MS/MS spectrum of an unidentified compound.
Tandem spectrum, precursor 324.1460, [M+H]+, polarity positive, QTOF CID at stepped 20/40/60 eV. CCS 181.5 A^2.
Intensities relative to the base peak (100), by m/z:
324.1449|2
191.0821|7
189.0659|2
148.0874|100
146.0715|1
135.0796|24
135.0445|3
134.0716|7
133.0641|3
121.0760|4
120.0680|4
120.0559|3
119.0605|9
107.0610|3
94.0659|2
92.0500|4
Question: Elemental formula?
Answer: C17H17N5O2
Question: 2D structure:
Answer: COc1ccc(-c2nnc(CN3CCc4cncnc4C3)o2)cc1
